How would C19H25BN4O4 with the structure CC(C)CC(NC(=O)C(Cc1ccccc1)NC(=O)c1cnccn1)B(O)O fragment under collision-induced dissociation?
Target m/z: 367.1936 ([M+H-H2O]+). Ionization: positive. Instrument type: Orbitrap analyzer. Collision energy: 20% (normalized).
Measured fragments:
208.0867	33 "C13H10N3+"
220.1253	56
226.0974	1000 "C13H12N3O+"
227.1005	32
253.1082	45 "C14H13N4O+"
367.1934	164 "C19H24BN4O3+"
